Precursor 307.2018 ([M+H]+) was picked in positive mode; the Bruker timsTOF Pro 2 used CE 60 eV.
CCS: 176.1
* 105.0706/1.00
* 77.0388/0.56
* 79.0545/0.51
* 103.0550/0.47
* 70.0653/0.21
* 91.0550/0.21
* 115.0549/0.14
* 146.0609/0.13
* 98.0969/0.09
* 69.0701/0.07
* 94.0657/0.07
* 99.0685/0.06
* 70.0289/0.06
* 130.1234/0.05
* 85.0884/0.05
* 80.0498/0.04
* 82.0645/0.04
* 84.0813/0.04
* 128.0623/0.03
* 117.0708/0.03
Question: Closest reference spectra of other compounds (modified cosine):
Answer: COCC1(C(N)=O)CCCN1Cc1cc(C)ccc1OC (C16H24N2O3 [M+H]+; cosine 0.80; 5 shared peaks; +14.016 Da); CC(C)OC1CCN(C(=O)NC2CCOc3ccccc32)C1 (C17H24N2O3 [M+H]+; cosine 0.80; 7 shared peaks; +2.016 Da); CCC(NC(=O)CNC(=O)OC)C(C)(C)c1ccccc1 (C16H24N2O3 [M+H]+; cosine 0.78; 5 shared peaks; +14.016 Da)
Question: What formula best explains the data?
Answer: C17H26N2O3
Question: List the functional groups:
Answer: methoxy; urea; benzene ring; morpholine
Question: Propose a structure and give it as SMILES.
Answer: C1(C)(CC)CN(C(=O)NCc2cccc(COC)c2)CCO1
